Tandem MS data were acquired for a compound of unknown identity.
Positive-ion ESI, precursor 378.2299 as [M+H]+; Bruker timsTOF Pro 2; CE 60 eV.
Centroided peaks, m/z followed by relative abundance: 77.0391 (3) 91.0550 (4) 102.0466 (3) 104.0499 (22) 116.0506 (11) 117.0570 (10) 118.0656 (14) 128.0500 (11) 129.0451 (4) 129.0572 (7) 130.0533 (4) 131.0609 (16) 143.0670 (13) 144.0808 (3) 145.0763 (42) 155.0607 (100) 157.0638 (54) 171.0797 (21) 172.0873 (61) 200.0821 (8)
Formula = C22H27N5O
Smiles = CCN(CC)Cc1ccc(NC(=O)c2cccc(Nc3cnn(C)c3)c2)cc1
Name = N-{4-[(diethylamino)methyl]phenyl}-3-[(1-methyl-1H-pyrazol-4-yl)amino]benzamide
